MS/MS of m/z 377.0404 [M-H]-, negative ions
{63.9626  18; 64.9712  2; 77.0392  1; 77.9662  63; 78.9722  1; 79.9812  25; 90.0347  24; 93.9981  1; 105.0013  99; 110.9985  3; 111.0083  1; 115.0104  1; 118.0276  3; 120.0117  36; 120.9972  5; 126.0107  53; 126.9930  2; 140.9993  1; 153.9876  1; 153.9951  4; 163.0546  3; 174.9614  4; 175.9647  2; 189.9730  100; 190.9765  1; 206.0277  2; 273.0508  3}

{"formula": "C14H19ClN2O4S2", "fragments": "189.9730 C6H5ClNO2S-, 174.9614 C6H4ClO2S-, 153.9951 C6H4NO2S-, 120.0117 C3H6NO2S-, 105.0013 C3H5O2S-, 79.9812 H2NO2S-, 77.9662 NO2S-, 63.9626 O2S-", "smiles": "O=S(=O)(NC1CCCN(S(=O)(=O)C2CC2)C1)c1ccccc1Cl", "instrument": "Bruker timsTOF Pro 2", "collision_energy": "60 eV", "ccs": "177.0"}
